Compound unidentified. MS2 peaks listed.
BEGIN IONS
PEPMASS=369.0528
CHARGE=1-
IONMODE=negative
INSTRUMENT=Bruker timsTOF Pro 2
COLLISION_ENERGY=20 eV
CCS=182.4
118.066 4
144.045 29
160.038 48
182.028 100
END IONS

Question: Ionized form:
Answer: [M-H]-
Question: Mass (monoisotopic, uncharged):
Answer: 370.0599
Question: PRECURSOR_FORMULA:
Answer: C16H12F3N2O3S-
Question: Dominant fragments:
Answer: 182.028 C8H8NO2S-; 160.038 C7H5F3N-; 144.045 C9H6NO-; 118.066 C8H8N-
Question: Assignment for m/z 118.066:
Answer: C8H8N-
Question: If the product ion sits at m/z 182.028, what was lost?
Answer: C8H4F3NO
Question: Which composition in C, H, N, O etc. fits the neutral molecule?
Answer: C16H13F3N2O3S
Question: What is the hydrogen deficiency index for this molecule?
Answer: 10
Question: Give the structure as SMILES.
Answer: O=C(Nc1ccc(C(F)(F)F)cc1)NC1CS(=O)(=O)c2ccccc21
